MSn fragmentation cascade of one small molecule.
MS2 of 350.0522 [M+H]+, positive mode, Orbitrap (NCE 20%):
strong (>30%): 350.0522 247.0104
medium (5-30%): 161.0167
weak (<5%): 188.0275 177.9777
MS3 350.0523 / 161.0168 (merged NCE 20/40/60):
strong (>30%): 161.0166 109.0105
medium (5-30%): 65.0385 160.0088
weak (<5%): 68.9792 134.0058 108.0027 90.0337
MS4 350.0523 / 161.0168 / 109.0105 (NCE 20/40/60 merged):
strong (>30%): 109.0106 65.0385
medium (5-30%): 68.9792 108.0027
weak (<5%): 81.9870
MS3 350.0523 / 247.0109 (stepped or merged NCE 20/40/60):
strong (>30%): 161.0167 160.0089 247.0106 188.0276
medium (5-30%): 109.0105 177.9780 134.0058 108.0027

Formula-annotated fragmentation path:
C17H12N5S2+, minus C7H5N gives C10H7N4S2+
formula	C17H11N5S2
name	2-(6-Phenyl-7H-1,2,4-triazolo[3,4-b][1,3,4]thiadiazin-3-yl)-1,3- benzothiazole
smiles	c1ccc(C2=Nn3c(nnc3-c3nc4ccccc4s3)SC2)cc1
